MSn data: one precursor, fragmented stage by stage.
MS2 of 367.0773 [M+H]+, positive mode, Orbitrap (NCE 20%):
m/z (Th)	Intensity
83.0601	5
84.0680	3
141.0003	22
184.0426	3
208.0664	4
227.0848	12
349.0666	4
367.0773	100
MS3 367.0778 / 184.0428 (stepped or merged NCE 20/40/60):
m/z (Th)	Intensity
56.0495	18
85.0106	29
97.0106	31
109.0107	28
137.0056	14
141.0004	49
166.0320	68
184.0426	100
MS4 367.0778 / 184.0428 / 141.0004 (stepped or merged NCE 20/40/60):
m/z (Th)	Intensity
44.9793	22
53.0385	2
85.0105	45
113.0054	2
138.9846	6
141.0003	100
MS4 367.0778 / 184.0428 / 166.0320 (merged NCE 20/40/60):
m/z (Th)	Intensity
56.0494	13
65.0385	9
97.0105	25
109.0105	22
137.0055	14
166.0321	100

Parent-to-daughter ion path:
C16H19N2O4S2+, minus C8H9NO2S gives C8H10NO2S+, minus C2H5N gives C6H5O2S+
C16H19N2O4S2+, minus C8H9NO2S gives C8H10NO2S+, minus H2O gives C8H8NOS+
- Provide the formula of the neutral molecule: C16H18N2O4S2
- Deduced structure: O=C(O)c1sccc1CN1CCN(S(=O)(=O)c2ccccc2)CC1
